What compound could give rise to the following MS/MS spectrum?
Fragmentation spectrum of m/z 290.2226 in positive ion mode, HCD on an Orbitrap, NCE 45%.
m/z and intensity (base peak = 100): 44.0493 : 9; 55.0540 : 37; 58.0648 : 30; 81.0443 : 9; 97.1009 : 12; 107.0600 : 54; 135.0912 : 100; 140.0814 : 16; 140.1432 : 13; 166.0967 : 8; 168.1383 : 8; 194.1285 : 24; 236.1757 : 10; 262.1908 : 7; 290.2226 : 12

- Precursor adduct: [M+H]+
- MolecularFormula: C17H27N3O
- Best-matching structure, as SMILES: C(=O)(Cn1cc(C2CCC2)cn1)N(C)CC1CCCCC1
